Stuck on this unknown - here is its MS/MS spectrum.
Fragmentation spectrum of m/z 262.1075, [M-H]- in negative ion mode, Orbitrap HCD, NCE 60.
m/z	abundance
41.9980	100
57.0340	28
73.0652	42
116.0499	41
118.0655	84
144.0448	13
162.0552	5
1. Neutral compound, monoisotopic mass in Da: 263.1158
2. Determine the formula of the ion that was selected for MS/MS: C14H16NO4-
3. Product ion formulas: 118.0655 C8H8N-, 116.0499 C8H6N-, 73.0652 C4H9O-, 57.0340 C3H5O-, 41.9980 CNO-
4. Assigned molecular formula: C14H17NO4
5. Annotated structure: CC(C)(C)OC(=O)N1CCc2cccc(C(=O)O)c21
